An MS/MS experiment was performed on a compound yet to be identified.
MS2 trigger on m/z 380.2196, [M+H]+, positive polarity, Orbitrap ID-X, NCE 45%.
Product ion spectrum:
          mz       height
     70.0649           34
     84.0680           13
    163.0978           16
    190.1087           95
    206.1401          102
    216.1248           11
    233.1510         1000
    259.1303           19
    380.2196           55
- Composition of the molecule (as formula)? C20H25N7O
- Give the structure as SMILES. CCc1ccc(NC(=O)N2CCN(c3cnn4c(CC)nnc4c3)CC2)cc1
- Molecule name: 4-{3-ETHYL-[1,2,4]TRIAZOLO[4,3-B]PYRIDAZIN-7-YL}-N-(4-ETHYLPHENYL)PIPERAZINE-1-CARBOXAMIDE
